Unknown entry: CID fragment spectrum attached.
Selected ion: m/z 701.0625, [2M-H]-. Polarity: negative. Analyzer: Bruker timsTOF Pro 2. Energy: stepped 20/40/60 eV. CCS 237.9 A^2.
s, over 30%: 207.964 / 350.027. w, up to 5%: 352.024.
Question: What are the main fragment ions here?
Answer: 350.027 C13H14ClFNO5S-, 207.964 C6H4ClFNO2S-
Question: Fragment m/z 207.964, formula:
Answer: C6H4ClFNO2S-
Question: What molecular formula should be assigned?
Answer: C13H15ClFNO5S
Question: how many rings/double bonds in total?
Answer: 6
Question: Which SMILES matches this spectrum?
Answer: S(=O)(=O)(NCC1(C(=O)O)CCOCC1)c1ccc(F)c(Cl)c1
Question: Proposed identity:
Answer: 4-[(3-chloro-4-fluorobenzenesulfonamido)methyl]oxane-4-carboxylic acid
